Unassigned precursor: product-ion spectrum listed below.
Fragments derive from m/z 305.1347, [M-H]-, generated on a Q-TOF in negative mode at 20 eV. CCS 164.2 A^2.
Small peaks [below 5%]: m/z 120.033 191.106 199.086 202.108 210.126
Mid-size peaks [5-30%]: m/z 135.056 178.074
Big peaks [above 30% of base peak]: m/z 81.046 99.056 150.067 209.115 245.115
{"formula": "C11H17F3N6O", "smiles": "CC(NC(=O)N(C)CCC(F)(F)F)c1nnnn1C1CC1"}
